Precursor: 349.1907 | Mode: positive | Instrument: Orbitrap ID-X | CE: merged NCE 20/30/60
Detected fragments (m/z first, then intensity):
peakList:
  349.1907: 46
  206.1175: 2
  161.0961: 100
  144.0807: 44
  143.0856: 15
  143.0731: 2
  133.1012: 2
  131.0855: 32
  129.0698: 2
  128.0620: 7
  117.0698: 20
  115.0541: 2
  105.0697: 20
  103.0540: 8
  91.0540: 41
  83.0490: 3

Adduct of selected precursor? [M+H]+. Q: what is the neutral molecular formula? C22H24N2O2. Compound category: Indoles. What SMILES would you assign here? O=C(NCCc1c[nH]c2ccccc12)C1(c2ccccc2)CCOCC1.
